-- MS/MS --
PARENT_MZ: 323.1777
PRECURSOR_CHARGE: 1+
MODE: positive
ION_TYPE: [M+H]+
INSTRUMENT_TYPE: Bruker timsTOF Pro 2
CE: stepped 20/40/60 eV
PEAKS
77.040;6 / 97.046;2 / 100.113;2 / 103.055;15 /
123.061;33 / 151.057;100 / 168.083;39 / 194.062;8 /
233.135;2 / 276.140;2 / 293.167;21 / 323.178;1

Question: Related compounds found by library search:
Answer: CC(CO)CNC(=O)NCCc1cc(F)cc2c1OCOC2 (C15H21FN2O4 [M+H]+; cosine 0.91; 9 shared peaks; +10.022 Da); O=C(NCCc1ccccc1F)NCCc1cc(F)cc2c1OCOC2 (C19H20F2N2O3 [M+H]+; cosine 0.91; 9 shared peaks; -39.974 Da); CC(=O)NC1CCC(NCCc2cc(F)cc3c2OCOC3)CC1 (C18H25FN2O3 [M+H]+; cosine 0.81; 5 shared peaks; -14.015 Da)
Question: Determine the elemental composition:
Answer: C17H23FN2O3
Question: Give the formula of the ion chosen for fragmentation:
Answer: C17H24FN2O3+
Question: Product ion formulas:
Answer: 293.167 C16H22FN2O2+, 194.062 C10H9FNO2+, 168.083 C9H11FNO+, 151.057 C9H8FO+, 123.061 C8H8F+
Question: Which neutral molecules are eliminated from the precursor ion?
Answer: CH2O (formaldehyde) to 293.167
Question: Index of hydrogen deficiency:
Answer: 7
Question: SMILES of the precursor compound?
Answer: C=CCC(CC)NC(=O)NCCc1cc(F)cc2c1OCOC2
